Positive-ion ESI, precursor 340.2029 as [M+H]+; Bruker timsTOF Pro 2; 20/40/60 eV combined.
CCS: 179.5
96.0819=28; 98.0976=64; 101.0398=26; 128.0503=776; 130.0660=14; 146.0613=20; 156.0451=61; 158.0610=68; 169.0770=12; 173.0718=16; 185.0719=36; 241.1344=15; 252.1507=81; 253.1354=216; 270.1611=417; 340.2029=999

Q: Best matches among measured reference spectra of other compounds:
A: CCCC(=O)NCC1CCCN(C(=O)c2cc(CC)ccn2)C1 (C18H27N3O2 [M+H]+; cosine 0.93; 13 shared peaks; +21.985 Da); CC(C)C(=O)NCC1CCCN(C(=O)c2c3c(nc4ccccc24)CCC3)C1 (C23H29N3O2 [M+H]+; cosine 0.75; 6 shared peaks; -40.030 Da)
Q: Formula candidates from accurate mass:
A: C14H31Cl2N5 (-0.1 ppm), C10H26FN9OS (-2.6 ppm), C20H25N3O2 (+2.8 ppm), C10H23F2N9O2 (+4.0 ppm), C12H29N5O4S (+4.7 ppm); 29 CHNOPSFCl formulas within 10 ppm
Q: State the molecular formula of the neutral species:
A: C20H25N3O2
Q: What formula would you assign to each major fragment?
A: 270.1611 C16H20N3O+; 253.1354 C16H17N2O+; 252.1507 C16H18N3+; 158.0610 C10H8NO+; 128.0503 C9H6N+
Q: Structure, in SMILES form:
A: CCCC(=O)NCC1CCCN(C(=O)c2ccc3ccccc3n2)C1
